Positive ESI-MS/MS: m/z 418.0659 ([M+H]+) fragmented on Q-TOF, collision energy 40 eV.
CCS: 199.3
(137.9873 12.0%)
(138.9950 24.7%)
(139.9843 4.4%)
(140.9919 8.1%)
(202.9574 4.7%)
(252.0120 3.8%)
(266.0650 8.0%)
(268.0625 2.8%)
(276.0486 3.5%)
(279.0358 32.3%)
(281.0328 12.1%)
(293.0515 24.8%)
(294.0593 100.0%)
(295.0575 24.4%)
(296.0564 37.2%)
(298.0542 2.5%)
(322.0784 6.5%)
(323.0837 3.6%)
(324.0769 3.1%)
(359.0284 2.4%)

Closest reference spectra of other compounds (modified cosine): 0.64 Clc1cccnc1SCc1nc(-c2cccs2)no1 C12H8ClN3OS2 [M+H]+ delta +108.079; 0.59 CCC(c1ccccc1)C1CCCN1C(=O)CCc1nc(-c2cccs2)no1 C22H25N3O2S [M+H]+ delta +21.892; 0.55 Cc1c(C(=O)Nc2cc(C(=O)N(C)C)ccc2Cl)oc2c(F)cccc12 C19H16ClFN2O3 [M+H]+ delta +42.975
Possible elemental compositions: C16H20ClN3O4S2 (+0.6 ppm), C12H19NO13S (+2.2 ppm), C16H23Cl2F2NOS2 (+4.8 ppm), C17H17ClFNO8 (-9.7 ppm), C20H12N5O4P (-9.8 ppm); 254 CHNOPSFCl formulas within 10 ppm
Formula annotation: C16H20ClN3O4S2
Candidate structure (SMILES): CON(C)S(=O)(=O)c1cc(C(=O)Nc2nc(C(C)(C)C)cs2)ccc1Cl
